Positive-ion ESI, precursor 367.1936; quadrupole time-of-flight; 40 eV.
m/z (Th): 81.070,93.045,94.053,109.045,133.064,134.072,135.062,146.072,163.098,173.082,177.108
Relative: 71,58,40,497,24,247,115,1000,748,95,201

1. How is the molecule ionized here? [M+H]+
2. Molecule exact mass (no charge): 366.1856
3. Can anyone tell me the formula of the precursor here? C21H24FN4O+
4. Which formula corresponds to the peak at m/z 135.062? C9H8F+
5. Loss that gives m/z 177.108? C9H10N4O
6. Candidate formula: C21H23FN4O
7. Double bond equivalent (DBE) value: 12
8. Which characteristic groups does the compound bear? amide, benzene ring, pyridine, aryl fluoride
9. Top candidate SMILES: O=C(NCCc1nnc2ccccn12)C1(c2cccc(F)c2)CCCCC1
